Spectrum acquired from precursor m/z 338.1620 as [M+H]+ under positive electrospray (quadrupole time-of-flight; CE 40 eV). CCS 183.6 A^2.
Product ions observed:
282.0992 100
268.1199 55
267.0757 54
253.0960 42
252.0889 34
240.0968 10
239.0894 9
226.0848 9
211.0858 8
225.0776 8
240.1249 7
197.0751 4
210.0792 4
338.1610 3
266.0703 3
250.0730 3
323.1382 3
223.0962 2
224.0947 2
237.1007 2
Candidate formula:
C18H19N5O2
Q: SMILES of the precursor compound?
n1cnc2[nH]ccc2c1Nc1ccc2c(c1)N(C)C(=O)C(C)(C)CO2
